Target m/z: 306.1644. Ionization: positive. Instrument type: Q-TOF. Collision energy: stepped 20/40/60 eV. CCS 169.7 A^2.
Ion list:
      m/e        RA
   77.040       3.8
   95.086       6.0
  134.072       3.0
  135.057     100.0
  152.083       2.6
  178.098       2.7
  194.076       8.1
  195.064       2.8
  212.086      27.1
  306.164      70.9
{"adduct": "[M+H]+", "formula": "C16H23N3OS", "smiles": "O=C(c1n[nH]c2c1CCC2)N1CCSC2(CCCCC2)C1"}
